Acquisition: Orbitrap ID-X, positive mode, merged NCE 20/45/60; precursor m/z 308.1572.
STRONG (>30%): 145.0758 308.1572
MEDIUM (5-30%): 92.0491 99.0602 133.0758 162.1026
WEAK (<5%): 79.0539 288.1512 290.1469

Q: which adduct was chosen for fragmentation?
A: [M+H]+
Q: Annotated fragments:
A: 162.1026 C9H12N3+; 145.0758 C9H9N2+; 133.0758 C8H9N2+; 99.0602 C6H8F+; 92.0491 C6H6N+
Q: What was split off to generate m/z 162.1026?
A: C7H8F2O
Q: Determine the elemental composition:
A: C16H19F2N3O
Q: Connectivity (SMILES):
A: O=C(NCCc1nc2ccccc2[nH]1)C1CCCC(F)(F)C1
